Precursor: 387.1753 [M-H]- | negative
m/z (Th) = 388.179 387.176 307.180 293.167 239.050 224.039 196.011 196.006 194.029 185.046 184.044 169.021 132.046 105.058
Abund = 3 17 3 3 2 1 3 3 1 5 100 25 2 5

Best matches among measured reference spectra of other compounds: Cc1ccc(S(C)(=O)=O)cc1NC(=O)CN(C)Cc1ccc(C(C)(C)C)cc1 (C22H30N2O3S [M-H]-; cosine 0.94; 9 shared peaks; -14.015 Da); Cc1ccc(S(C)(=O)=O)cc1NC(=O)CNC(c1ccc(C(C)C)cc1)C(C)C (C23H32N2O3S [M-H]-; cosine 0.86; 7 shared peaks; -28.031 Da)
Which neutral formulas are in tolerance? C21H25F5O (+0.1 ppm), C15H27F3N2O6 (+1.2 ppm), C21H28N2O3S (+1.3 ppm); 93 CHNOPSFCl formulas within 10 ppm
Formula: C21H28N2O3S
Name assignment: 2-{[(4-tert-butylphenyl)methyl]amino}-N-(5-methanesulfonyl-2-methylphenyl)acetamide
SMILES: Cc1ccc(S(C)(=O)=O)cc1NC(=O)CNCc1ccc(C(C)(C)C)cc1
Instrument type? Bruker timsTOF Pro 2
Which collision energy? 40 eV
Collision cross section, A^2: 208.6
